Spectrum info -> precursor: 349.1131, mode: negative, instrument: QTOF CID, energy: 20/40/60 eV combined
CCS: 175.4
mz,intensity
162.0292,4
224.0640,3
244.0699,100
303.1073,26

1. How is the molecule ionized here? [M+HCOO]-
2. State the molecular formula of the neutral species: C12H15F3N4O2
3. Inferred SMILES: NC(=O)CC1(O)CCCN(c2nccc(C(F)(F)F)n2)C1
